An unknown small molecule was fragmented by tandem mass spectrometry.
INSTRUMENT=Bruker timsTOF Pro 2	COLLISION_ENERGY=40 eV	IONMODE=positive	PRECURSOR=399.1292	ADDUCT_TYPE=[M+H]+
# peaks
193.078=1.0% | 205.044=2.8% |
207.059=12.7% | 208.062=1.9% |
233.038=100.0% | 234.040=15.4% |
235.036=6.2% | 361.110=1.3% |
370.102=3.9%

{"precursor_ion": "C20H20FN4O2S+", "fragments": "370.102 C19H17FN3O2S+, 207.059 C10H11N2OS+", "formula": "C20H19FN4O2S", "smiles": "Cc1c(C(=O)Nc2ccc3c(c2F)CCNC3)sc2nc3n(c(=O)c12)CCC3"}
